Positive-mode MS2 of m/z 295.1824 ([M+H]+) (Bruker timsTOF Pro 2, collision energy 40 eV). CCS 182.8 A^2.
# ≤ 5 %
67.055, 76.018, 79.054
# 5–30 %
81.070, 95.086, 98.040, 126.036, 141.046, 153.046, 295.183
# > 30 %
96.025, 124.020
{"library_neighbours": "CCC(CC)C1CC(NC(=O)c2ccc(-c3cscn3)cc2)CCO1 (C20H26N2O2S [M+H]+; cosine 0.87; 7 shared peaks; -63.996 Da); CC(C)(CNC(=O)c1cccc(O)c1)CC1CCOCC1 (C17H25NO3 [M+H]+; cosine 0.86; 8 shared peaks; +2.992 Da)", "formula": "C16H23FN2O2", "fragments": "126.036 C6H5FNO+; 124.020 C6H3FNO+; 96.025 C5H3FN+", "smiles": "O=C(NCC(CO)CC1CCCCC1)c1cncc(F)c1"}
